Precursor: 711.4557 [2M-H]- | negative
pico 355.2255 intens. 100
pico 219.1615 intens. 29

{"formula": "C19H28N6O", "fragments": "355.2255 C19H27N6O-, 219.1615 C12H19N4-", "groups": "amide; pyrrolidine; pyrazole", "smiles": "Cc1cc(C)n(CC(=O)N2CC(c3nc(C(C)C)n[nH]3)C(C3CC3)C2)n1", "instrument": "Bruker timsTOF Pro 2", "collision_energy": "20/40/60 eV combined", "ccs": "274.7"}
